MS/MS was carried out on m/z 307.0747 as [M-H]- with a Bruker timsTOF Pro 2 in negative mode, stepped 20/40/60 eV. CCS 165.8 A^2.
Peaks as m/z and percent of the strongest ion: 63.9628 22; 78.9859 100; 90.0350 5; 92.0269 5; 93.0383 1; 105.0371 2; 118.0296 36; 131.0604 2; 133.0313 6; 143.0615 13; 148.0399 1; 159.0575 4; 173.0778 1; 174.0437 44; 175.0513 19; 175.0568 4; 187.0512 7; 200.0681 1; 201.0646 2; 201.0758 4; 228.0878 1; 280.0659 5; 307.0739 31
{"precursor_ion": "C14H15N2O4S-", "formula": "C14H16N2O4S", "smiles": "CS(=O)(=O)C1CCN(C(=O)Cc2noc3ccccc23)C1", "name": "2-(1,2-benzoxazol-3-yl)-1-(3-methanesulfonylpyrrolidin-1-yl)ethan-1-one"}
